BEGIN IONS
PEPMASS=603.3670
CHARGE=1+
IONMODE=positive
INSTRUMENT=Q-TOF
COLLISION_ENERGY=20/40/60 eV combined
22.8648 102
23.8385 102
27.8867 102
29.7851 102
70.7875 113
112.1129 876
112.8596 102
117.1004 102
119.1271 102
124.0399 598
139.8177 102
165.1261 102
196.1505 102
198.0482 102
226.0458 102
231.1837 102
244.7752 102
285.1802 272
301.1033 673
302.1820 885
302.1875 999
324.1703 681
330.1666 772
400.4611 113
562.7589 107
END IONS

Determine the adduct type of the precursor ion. [2M+H]+
Provide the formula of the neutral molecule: C17H23N3O2
Identify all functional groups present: alcohol, nitrile, urea, benzene ring
Inferred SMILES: C1(C)(O)CCCN(C(=O)NC(C)c2cccc(C#N)c2)CC1
